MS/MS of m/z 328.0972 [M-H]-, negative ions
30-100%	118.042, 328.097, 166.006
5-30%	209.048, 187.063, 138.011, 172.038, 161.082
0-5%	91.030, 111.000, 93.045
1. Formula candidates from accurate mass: C16H16ClN5O (+0.4 ppm), C21H15NO3 (-2.2 ppm), C9H18F2N5O4P (-6.0 ppm), C11H22ClFN3O3P (-8.1 ppm); 62 CHNOPSFCl formulas within 10 ppm
2. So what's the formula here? C16H16ClN5O
3. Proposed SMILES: CC(NC(=O)NCc1ccc(Cl)cc1)c1nnc2ccccn12
4. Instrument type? Bruker timsTOF Pro 2
5. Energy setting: 20/40/60 eV combined
6. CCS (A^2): 177.6
